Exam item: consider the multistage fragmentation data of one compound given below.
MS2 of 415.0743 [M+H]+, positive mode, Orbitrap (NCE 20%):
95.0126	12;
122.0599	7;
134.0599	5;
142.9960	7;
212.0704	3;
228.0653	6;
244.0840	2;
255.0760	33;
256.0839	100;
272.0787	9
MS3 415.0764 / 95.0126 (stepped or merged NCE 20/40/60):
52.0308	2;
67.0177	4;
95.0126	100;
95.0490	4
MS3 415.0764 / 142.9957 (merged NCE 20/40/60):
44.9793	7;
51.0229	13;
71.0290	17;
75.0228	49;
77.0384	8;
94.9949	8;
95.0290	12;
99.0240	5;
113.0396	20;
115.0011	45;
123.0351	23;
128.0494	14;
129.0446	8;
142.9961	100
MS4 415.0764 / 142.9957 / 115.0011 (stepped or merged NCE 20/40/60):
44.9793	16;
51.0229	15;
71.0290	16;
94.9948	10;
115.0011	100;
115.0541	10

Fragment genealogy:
C20H16FN2O5S+, minus C14H12N2O4 gives C6H4FOS+, minus CO gives C5H4FS+
{"formula": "C20H15FN2O5S", "smiles": "COc1ccc(Nc2oc(-c3ccco3)nc2S(=O)(=O)c2ccc(F)cc2)cc1"}
